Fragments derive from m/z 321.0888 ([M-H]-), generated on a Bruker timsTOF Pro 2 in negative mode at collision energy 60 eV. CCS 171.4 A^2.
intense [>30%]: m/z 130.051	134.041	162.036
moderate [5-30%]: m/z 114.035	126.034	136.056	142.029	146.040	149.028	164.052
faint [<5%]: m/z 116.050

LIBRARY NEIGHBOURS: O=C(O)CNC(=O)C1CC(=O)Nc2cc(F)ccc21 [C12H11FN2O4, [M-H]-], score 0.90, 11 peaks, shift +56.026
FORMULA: C15H15FN2O5
RDBE: 9
SMILES: O=C1CC(C(=O)N2CCOC(C(=O)O)C2)c2ccc(F)cc2N1
